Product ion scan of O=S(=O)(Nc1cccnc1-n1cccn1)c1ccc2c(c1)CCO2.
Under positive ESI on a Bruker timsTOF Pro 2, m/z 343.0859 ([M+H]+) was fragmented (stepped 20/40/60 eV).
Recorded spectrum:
(65.0386 4%) (C5H5+)
(91.0543 42%) (C7H7+)
(93.0448 4%) (C5H5N2+)
(107.0496 3%) (C7H7O+)
(119.0496 83%) (C8H7O+)
(132.0560 10%)
(133.0639 19%)
(135.0445 33%)
(147.0558 3%)
(159.0673 28%) (C8H7N4+)
(160.0749 69%)
(183.0118 100%) (C8H7O3S+)
(185.0078 5%)
(223.0292 14%)
(343.0865 20%) (C16H15N4O3S+)
Collision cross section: 172.2
